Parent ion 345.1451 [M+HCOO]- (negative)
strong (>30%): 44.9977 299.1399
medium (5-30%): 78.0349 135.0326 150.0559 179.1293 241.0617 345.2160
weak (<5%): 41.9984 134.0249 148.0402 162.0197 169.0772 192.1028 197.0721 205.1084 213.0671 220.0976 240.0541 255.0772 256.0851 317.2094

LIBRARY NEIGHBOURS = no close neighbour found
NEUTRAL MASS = 300.1474
FORMULA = C17H20N2O3
FRAGMENTS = 299.1399 C17H19N2O3-, 241.0617 C13H9N2O3-, 150.0559 C8H8NO2-
NEUTRAL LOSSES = CH2O2 (formic acid from the adduct) to 299.1399
SMILES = CCCOc1ccc(CNC(=O)c2cccnc2)cc1OC
INSTRUMENT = Orbitrap ID-X, MSn scans merged into one pseudo-MS2
COLLISION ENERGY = merged NCE 15/20/40/60
